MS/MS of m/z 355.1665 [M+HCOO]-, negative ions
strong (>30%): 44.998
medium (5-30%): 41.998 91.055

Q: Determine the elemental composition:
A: C19H22N2O2
Q: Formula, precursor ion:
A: C20H23N2O4-
Q: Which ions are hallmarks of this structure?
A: 41.998 = cyanate
Q: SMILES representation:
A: C(=O)(Cc1ccccc1)NCCCNC(=O)Cc1ccccc1
Q: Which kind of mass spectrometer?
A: Orbitrap ID-X
Q: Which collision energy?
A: NCE 60%
